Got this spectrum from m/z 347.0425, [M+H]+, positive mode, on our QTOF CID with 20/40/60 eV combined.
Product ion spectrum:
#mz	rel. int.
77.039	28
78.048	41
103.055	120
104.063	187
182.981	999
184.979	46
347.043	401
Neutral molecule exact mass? 346.0351
Give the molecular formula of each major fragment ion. 182.981 C8H8Br+; 104.063 C8H8+; 103.055 C8H7+
Which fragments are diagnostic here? 77.039 = phenyl
From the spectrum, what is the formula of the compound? C13H19BrN2O2S
What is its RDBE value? 5
Substructures: tertiary amine, sulfonamide, benzene ring, piperidine, aryl bromide
Q: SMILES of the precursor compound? Cc1cccc(CN2CCCC(S(N)(=O)=O)C2)c1Br
